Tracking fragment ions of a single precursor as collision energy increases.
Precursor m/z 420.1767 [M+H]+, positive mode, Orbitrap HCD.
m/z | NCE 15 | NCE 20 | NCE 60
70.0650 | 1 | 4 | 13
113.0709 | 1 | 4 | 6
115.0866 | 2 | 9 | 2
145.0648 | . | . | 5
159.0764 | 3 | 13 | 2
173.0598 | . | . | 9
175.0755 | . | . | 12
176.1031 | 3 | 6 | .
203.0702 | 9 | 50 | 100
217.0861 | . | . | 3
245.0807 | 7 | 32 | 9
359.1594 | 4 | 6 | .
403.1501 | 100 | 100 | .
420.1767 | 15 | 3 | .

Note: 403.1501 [C20H23N2O7+] is the top peak at low CE, replaced by 203.0702 [C12H11O3+] once the energy is high.
Question: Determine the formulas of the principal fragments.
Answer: 403.1501 C20H23N2O7+; 245.0807 C14H13O4+; 203.0702 C12H11O3+; 175.0755 C11H11O2+; 159.0764 C6H11N2O3+; 70.0650 C4H8N+
Question: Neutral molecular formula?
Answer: C20H25N3O7
Question: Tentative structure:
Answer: COc1cc2oc(=O)cc(C)c2cc1CCC(=O)NC(CCCNC(N)=O)C(=O)O
Question: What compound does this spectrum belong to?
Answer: EiM08-08815
